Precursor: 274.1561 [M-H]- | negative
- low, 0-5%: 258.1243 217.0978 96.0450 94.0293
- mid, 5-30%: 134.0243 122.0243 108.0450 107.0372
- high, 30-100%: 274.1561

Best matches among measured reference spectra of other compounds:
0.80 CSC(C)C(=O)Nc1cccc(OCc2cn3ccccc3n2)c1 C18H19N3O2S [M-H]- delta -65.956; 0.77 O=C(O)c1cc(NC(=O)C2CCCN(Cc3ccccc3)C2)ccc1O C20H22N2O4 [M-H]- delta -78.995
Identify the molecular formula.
C15H21N3O2
What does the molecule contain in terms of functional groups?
amide; tertiary amine; pyridine; pyrrolidine
What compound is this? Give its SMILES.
CN1CC2CN(C(=O)Cc3cncc(O)c3)CC2(C)C1
Instrument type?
Orbitrap ID-X
Collision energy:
NCE 20/60 merged
